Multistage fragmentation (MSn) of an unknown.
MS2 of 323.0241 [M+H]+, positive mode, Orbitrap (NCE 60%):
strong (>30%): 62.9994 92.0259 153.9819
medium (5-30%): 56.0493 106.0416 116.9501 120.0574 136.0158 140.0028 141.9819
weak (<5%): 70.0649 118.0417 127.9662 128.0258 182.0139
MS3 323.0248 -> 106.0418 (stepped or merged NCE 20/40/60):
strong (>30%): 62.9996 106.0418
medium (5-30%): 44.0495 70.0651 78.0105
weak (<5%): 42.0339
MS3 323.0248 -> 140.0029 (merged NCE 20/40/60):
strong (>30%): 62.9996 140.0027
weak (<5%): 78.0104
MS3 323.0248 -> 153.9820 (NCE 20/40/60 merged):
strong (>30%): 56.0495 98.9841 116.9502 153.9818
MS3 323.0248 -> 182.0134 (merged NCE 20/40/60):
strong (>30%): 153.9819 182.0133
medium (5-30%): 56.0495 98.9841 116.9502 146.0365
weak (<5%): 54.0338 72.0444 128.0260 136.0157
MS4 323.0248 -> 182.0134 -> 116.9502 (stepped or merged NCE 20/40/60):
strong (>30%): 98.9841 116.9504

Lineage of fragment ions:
C9H19Cl3N2O2P+ -(C5H10Cl2NO2P)-> C4H9ClN+
C9H19Cl3N2O2P+ -(C5H11ClNO2P)-> C4H8Cl2N+
C9H19Cl3N2O2P+ -(C6H13Cl2N)-> C3H6ClNO2P+
Formula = C9H18Cl3N2O2P
Smiles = O=P1(N(CCCl)CCCl)OCCCN1CCCl
Name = Trofosfamide
